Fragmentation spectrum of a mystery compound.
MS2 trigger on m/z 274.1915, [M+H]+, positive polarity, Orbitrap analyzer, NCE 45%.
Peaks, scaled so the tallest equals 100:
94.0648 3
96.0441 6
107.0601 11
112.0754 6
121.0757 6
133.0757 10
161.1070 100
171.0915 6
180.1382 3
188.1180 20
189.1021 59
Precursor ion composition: C16H24N3O+. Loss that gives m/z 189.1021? C5H11N. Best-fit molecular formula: C16H23N3O. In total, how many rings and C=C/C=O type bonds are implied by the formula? 7. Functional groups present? amide; aniline nitrogen; pyridine; piperidine. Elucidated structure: O=C(NC1CCCC1)C1CCCN(c2ccccn2)C1.
